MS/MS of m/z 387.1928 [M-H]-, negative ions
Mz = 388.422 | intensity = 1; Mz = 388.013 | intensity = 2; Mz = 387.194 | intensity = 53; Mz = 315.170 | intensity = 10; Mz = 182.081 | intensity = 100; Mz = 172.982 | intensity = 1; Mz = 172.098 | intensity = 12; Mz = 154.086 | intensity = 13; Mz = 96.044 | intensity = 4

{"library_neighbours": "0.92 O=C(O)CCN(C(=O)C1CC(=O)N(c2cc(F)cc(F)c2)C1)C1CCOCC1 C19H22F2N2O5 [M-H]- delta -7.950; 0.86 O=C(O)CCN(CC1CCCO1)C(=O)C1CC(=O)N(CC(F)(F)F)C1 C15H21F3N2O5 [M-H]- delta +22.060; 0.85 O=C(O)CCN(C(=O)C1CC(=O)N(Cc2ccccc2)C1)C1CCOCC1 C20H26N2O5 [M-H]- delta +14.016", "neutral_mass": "388.1998", "candidate_formulas": "C13H30ClFN6O4 (-0.1 ppm), C21H28N2O5 (+0.7 ppm), C21H31ClF2O2 (+5.2 ppm), C17H32N4O2S2 (+8.8 ppm); 81 CHNOPSFCl formulas within 10 ppm", "formula": "C21H28N2O5", "smiles": "Cc1cccc(N2CC(C(=O)N(CCC(=O)O)C3CCOCC3)CC2=O)c1C", "instrument": "Bruker timsTOF Pro 2", "collision_energy": "stepped 20/40/60 eV", "ccs": "211.2"}
